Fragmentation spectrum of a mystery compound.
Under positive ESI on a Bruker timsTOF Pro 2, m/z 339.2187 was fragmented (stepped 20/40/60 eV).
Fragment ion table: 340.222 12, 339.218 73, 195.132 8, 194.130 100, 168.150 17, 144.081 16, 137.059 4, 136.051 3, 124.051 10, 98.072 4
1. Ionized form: [M+H]+
2. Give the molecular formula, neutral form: C20H26N4O
3. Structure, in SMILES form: Cc1cccc2c(CC(=O)Nc3cc(CCC(C)C)nn3C)c[nH]c12
